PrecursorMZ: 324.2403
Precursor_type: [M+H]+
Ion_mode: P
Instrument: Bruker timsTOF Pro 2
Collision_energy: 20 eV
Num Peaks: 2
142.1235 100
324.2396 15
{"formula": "C16H29N5O2", "fragments": "142.1235 C8H16NO+", "smiles": "Cc1cc(NC(=O)CN(C)CC2CCN(CCO)CC2)n(C)n1"}
